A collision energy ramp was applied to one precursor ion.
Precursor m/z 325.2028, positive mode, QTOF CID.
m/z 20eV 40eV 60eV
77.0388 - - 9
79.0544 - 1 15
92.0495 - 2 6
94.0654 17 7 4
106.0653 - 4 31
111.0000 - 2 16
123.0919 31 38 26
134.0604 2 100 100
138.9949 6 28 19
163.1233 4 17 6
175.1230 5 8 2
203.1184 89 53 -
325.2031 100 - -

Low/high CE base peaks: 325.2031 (C19H25N4O+) / 134.0604 (C8H8NO+).
Adduct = [M+H]+
Fragments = 203.1184 C12H15N2O+, 163.1233 C10H15N2+, 134.0604 C8H8NO+, 123.0919 C7H11N2+, 106.0653 C7H8N+, 94.0654 C6H8N+, 79.0544 C6H7+
Formula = C19H24N4O
Smiles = NC(=O)c1cccc(CN2CCCC2c2nc3c([nH]2)CCCC3)c1
Name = 3-{[2-(4,5,6,7-tetrahydro-1H-1,3-benzodiazol-2-yl)pyrrolidin-1-yl]methyl}benzamide
